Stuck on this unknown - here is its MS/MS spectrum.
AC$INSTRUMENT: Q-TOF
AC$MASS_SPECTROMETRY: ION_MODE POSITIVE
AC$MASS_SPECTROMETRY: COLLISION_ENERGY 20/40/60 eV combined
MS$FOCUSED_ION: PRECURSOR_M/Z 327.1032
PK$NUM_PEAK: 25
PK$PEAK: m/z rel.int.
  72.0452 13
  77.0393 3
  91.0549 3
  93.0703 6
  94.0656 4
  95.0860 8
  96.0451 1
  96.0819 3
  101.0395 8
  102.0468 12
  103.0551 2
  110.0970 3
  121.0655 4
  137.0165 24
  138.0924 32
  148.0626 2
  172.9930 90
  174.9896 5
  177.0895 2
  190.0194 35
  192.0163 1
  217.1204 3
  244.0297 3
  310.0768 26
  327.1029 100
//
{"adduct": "[M+H]+", "neutral_mass": "326.0953", "formula": "C16H20Cl2N2O", "rdbe": "7", "smiles": "c1ccc(Cl)c(Cl)c1C(C)NC(=O)C1C2CCC(C2)C1N"}
